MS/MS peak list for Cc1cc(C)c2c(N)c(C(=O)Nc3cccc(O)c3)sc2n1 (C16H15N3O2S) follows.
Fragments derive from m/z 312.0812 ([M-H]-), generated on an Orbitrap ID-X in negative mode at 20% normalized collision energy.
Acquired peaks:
  mz:312.080 ab:100 "C16H14N3O2S-"
  mz:134.024 ab:73 "C7H4NO2-"
  mz:177.048 ab:15 "C9H9N2S-"
  mz:269.075 ab:12 "C15H13N2OS-"
  mz:41.998 ab:6 "CNO-"
